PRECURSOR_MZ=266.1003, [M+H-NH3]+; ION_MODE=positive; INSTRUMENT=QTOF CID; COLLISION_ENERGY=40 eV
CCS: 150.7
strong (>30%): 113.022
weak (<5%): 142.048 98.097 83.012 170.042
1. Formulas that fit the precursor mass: C12H21F2O3P (-0.2 ppm), C11H17F3N2O3 (+1.6 ppm), C17H18N2S (+1.8 ppm), C15H20FO2P (+3.8 ppm); 24 CHNOPSFCl formulas within 10 ppm
2. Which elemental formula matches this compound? C11H17F3N2O3
3. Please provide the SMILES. NC(=O)CN(C(=O)COCC(F)(F)F)C1CCCC1
